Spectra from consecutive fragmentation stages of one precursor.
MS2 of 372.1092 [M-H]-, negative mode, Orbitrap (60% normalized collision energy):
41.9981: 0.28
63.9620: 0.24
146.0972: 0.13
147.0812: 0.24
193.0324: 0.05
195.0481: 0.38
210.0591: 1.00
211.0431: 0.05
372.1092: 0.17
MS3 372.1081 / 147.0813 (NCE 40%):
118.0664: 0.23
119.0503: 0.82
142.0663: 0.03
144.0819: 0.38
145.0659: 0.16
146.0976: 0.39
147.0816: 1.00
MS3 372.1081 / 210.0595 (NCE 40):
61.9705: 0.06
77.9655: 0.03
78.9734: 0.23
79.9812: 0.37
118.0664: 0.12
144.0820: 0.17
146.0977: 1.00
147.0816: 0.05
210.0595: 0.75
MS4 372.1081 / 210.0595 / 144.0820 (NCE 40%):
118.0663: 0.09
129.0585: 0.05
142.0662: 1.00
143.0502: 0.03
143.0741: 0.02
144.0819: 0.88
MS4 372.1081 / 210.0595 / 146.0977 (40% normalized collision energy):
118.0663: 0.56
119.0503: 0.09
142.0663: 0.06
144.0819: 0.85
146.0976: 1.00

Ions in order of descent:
C17H20F2NO4S-, minus C7H8F2O2 gives C10H12NO2S-
1. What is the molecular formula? C17H21F2NO4S
2. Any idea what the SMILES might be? FC(F)(C(=O)NS(=O)(=O)c1ccc2c(c1)CCCC2)C1CCOCC1
